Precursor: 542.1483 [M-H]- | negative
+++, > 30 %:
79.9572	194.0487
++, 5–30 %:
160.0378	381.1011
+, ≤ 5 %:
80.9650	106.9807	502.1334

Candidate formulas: C20H24ClF2N9O5 (-0.2 ppm), C26H24F3N5O3S (+0.7 ppm), C23H31ClF4NO5P (-1.6 ppm); 267 CHNOPSFCl formulas within 5 ppm. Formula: C26H24F3N5O3S. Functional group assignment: sulfonamide, urea, benzene ring, pyrazole, trifluoromethyl. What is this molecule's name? PTUPB. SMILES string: NS(=O)(=O)c1ccc(-n2nc(CCCNC(=O)Nc3ccc(C(F)(F)F)cc3)cc2-c2ccccc2)cc1. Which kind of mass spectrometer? Orbitrap ID-X, MSn scans merged into one pseudo-MS2. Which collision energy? stepped or merged NCE 20/30/40/60.
